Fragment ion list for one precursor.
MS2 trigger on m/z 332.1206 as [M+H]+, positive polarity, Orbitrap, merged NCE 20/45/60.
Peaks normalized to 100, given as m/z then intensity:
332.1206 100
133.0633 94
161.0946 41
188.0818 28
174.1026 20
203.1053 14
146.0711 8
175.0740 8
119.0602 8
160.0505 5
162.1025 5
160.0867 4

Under [M+H]+, neutral M equals 332.1206 - 1.0073 = 331.1133 Da.
Taking C17H15F2N3O2 from the 32 candidates at 5 ppm (+0.3 ppm error, RDBE 11).
Here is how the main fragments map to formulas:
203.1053 C11H13N3O+, loss of C6H3F2O
188.0818 C10H10N3O+, loss of C7H6F2O
174.1026 C10H12N3+, loss of C7H4F2O2
161.0946 C9H11N3+, loss of C8H5F2O2
133.0633 C7H7N3+, loss of C10H9F2O2
Explained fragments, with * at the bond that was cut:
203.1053 *CC(=O)Nc1nc2ccccc2n1CC
188.0818 *C(=O)Nc1nc2ccccc2n1CC
161.0946 *Nc1nc2ccccc2n1CC
133.0633 *Nc1nc2ccccc2n1*
What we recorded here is 2-(2,4-difluorophenoxy)-N-(1-ethyl-1H-benzimidazol-2-yl)acetamide, with formula C17H15F2N3O2 and SMILES CCn1c(NC(=O)COc2ccc(F)cc2F)nc2ccccc21.
